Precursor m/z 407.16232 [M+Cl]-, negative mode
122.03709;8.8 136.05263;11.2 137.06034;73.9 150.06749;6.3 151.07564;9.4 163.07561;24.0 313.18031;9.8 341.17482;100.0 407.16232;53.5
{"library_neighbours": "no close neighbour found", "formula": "C22H28O5", "name": "meprednisone", "smiles": "C1C(=O)C2C(CCC3=CC(=O)C=CC32C)C2CC(C)C(O)(C(=O)CO)C12C", "instrument": "Orbitrap ID-X, MSn scans merged into one pseudo-MS2", "collision_energy": "stepped or merged NCE 20/30/40/60"}
